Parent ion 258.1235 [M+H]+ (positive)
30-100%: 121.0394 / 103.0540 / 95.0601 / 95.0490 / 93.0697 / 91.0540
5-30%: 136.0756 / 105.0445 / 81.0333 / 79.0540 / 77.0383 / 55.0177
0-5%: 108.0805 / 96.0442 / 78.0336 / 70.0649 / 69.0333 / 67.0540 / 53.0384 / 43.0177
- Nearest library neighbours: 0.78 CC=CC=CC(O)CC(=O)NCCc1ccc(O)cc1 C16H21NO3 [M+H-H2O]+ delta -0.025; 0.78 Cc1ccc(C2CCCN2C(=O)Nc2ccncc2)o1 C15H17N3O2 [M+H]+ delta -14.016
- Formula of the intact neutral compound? C14H15N3O2
- Which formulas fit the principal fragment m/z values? 121.0394 C6H5N2O+, 103.0540 C8H7+, 95.0601 C5H7N2+
- Tentative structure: O=C(Nc1ccncc1)N1CCCC1c1ccco1
- Instrument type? Orbitrap ID-X
- CE: NCE 60
